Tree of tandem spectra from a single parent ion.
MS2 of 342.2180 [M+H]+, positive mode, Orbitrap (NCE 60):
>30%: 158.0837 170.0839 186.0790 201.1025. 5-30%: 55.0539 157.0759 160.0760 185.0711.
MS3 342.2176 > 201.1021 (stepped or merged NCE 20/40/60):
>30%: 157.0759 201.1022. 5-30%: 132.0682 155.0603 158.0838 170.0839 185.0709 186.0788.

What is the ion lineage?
C20H28N3O2+ -(C8H15NO)-> C12H13N2O+
FORMULA: C20H27N3O2
SMILES: C1CCCCCC1C(=O)NC(c1ccc(OC)cc1)c1nccn1C
